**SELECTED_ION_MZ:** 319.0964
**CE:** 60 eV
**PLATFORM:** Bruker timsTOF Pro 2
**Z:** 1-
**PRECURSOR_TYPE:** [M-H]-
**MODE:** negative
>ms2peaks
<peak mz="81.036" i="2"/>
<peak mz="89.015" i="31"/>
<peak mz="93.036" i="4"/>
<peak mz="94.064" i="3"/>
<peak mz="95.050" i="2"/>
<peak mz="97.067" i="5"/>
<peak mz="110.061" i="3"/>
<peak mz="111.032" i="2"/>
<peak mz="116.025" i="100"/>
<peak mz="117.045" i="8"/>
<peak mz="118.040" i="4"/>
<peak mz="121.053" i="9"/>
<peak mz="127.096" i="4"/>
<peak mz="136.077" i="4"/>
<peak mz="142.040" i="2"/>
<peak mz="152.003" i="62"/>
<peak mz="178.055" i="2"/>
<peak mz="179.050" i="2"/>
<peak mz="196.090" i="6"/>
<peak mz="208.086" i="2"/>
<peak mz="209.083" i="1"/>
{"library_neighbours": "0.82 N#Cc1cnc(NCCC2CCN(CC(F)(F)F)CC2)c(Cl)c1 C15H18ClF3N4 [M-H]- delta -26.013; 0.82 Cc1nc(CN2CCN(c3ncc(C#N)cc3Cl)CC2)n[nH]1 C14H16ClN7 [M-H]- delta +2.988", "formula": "C15H17ClN4O2", "rdbe": "9", "smiles": "CNC(=O)C12CCOCC1CN(c1nccc(C#N)c1Cl)C2"}
